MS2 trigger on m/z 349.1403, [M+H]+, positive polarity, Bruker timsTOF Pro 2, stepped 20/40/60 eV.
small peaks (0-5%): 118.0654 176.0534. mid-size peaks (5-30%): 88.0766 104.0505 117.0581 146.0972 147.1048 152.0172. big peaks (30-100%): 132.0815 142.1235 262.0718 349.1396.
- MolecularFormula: C15H22F2N2O3S
- Write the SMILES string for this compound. CC(C)(CNc1ccccc1S(=O)(=O)C(F)F)N1CCOCC1
- Putative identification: 2-difluoromethanesulfonyl-N-[2-methyl-2-(morpholin-4-yl)propyl]aniline
